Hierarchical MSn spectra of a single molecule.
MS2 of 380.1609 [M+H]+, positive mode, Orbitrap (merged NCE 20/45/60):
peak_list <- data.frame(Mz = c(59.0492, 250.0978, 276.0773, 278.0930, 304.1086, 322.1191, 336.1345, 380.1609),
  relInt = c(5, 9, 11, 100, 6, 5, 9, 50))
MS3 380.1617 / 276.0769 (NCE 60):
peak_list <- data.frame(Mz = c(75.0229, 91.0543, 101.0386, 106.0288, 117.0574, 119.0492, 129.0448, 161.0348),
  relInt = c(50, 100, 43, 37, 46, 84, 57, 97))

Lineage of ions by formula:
C21H22N3O4+, minus C5H12O2 gives C16H10N3O2+
Empirical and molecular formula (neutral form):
C21H21N3O4
Top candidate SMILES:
C#Cc1cccc(Nc2ncnc3cc(OCCOC)c(OCCO)cc23)c1
